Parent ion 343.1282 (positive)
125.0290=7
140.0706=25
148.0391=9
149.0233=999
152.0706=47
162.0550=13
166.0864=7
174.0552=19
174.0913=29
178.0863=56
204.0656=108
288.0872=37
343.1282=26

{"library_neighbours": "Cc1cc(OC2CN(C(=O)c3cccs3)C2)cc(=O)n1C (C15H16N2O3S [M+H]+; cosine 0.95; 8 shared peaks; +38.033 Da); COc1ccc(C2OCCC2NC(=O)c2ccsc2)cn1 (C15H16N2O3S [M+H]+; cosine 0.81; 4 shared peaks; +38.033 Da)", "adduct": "[M+H]+", "formula": "C18H18N2O5", "rdbe": "11", "groups": "amide; benzene ring; pyridine", "smiles": "Cc1cc(OC2CN(C(=O)c3ccc4c(c3)OCO4)C2)cc(=O)n1C", "instrument": "Orbitrap ID-X", "collision_energy": "NCE 30"}
